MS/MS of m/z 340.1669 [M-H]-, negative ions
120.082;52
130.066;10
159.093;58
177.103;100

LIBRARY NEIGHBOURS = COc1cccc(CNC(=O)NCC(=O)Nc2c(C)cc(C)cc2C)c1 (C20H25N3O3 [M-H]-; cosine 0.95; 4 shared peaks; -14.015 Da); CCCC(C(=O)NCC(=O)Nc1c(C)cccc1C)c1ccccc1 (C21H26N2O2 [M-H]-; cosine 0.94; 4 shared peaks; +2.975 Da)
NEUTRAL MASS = 341.1739
CANDIDATE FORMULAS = C19H23N3O3 (+0.7 ppm), C12H23N9OS (-1.3 ppm), C11H27N5O5S (+2.6 ppm), C7H20F5N9O (+9.0 ppm); 43 CHNOPSFCl formulas within 10 ppm
FORMULA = C19H23N3O3
PRECURSOR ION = C19H22N3O3-
SMILES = COc1cccc(CNC(=O)NCC(=O)Nc2c(C)cccc2C)c1
NAME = N-(2,6-dimethylphenyl)-2-({[(3-methoxyphenyl)methyl]carbamoyl}amino)acetamide
INSTRUMENT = Bruker timsTOF Pro 2
COLLISION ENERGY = 40 eV
CCS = 180.4
